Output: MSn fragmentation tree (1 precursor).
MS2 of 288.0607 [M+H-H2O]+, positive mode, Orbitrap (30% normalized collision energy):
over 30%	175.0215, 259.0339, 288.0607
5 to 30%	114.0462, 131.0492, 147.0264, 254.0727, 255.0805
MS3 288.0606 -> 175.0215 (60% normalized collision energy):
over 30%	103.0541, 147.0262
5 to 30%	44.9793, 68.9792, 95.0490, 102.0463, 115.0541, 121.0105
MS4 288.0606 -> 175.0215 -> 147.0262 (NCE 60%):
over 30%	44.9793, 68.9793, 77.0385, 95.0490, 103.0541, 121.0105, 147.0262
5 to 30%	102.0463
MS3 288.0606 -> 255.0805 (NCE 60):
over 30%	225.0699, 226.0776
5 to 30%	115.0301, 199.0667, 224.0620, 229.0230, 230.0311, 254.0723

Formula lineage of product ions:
C14H11FN3OS+ -(C4H4FN3)-> C10H7OS+ -(CO)-> C9H7S+
C14H11FN3OS+ -(HS)-> C14H10FN3O+
- Formula: C14H12FN3O2S
- Tentative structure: OC(CNc1ncc(F)cn1)c1ccc(-c2ccco2)s1
